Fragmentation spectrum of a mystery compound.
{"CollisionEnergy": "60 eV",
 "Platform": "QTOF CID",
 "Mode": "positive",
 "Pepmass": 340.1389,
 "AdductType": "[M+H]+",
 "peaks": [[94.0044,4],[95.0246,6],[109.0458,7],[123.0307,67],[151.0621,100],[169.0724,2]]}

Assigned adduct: [M+H]+. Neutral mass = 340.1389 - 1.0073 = 339.1316 Da.
Mass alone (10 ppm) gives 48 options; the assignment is C15H16F3N5O, error +2.7 ppm, RDBE 9.
Subformula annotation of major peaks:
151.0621 C6H7N4O+, loss of C9H10F3N
123.0307 C4H3N4O+, loss of C11H14F3N
94.0044 C3N3O+, loss of C12H17F3N2
Annotated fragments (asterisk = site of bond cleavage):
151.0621 *C(=O)c1nc2n(n1)CCCN2
Output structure c1ccc(CC(NC(=O)c2nc3n(n2)CCCN3)C(F)(F)F)cc1, formula C15H16F3N5O.
